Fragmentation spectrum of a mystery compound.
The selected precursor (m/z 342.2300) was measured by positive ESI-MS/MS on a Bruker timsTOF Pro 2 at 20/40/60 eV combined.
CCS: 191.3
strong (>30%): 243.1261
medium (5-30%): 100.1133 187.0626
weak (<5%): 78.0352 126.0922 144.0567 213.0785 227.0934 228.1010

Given [M+H]+, one obtains M = 342.2300 - 1.0073 = 341.2227 Da.
10 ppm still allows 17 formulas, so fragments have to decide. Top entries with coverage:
C17H32N3O2P -1.4 ppm, 96%
C18H32ClN3O -2.0 ppm, 96%
C19H27N5O +3.4 ppm, 100%
C19H35NS2 +4.8 ppm, 96%
C18H31NO5 +7.3 ppm, 98%
C19H27N5O and C18H31NO5 tie on the fragments. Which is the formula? C19H27N5O (+3.4 ppm, RDBE 9).
Proposed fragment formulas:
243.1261 C13H15N4O+, loss of C6H13N
187.0626 C9H7N4O+, loss of C10H21N
144.0567 C8H6N3+, loss of C11H22N2O
100.1133 C6H14N+, loss of C13H14N4O
78.0352 C5H4N+, loss of C14H24N4O
Substructure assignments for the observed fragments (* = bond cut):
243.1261 *C(=O)Nc1cc(C(C)(C)C)nn1-c1ccccn1
187.0626 *C(=O)Nc1cc(*)nn1-c1ccccn1
144.0567 *c1cc(*)n(-c2ccccn2)n1
100.1133 *N1CCCCC1C
The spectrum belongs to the C19H27N5O compound c1ccnc(-n2nc(C(C)(C)C)cc2NC(=O)N2CCCCC2C)c1.
